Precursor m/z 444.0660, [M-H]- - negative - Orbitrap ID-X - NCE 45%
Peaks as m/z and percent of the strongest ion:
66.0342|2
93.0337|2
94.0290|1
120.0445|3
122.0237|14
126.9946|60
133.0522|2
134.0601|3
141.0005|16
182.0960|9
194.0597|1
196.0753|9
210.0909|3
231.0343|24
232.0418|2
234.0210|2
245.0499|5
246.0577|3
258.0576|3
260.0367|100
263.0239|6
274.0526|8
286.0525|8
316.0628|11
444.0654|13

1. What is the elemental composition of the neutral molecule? C22H20ClNO5S
2. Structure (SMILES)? O=S(=O)(Nc1cccc(C2OCC(COc3ccc(Cl)cc3)O2)c1)c1ccccc1
